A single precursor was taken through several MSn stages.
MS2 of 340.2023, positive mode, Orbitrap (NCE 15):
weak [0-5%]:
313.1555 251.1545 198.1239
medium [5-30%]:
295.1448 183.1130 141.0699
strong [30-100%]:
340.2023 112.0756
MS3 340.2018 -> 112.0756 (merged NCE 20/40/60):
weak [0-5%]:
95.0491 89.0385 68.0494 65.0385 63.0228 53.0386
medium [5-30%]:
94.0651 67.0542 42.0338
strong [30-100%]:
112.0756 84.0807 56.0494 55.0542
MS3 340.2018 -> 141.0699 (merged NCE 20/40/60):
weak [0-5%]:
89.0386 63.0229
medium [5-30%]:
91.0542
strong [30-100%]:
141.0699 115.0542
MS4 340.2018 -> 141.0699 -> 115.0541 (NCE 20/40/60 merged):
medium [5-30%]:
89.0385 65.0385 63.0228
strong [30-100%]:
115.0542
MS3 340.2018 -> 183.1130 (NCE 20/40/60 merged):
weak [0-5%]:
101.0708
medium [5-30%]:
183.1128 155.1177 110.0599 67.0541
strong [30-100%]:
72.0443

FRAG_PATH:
C20H26N3O2+ -(C14H16N2O)-> C6H10NO+
C20H26N3O2+ -(C9H17N3O2)-> C11H9+ -(C2H2)-> C9H7+
C20H26N3O2+ -(C11H11N)-> C9H15N2O2+
- Which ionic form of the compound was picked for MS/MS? [M+H]+
- Assigned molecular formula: C20H25N3O2
- SMILES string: CN(C)C(=O)N1CCC(C(=O)NCc2cccc3ccccc23)CC1
